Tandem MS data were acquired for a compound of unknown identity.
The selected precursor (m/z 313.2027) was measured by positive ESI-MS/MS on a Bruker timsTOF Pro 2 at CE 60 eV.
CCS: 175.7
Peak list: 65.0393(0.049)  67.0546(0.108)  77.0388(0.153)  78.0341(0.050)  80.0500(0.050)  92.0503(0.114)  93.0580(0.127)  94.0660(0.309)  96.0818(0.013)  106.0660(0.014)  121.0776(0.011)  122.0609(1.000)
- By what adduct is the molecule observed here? [M+H]+
- what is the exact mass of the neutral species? 312.1950
- What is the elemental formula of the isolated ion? C18H25N4O+
- Assign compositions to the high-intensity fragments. 122.0609 C7H8NO+; 94.0660 C6H8N+; 77.0388 C6H5+
- Any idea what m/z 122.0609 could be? C7H8NO+
- The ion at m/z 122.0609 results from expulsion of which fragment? C11H17N3
- Suggest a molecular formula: C18H24N4O
- Rings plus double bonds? 9
- Functional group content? amide, tertiary amine, pyridine, piperidine
- Suggested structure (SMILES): Cc1ccn(C)c1C(=O)NC1CCN(Cc2ccncc2)CC1
